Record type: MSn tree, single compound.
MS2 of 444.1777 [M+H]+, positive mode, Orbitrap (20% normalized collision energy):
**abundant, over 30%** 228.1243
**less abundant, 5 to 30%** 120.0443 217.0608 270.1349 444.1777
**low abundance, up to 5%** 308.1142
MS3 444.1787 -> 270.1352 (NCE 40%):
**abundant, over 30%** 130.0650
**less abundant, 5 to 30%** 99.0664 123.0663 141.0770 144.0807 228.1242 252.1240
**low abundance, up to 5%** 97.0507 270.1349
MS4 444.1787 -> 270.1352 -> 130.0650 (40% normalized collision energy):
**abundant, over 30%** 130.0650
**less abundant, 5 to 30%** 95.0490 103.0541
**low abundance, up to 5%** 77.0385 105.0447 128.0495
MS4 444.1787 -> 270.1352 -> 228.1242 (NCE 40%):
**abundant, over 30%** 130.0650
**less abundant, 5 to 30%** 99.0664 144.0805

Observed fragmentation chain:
C23H22N7O3+ -(C9H6N2O2)-> C14H16N5O+ -(C5H8N4O)-> C9H8N+
C23H22N7O3+ -(C9H6N2O2)-> C14H16N5O+ -(C2H2O)-> C12H14N5+
1. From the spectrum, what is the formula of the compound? C23H21N7O3
2. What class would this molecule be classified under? Organoheterocyclic compounds / Benzodiazepines
3. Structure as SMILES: O=C(CC1NC(=O)c2ccccc2NC1=O)Nc1n[nH]c(CCc2c[nH]c3ccccc23)n1
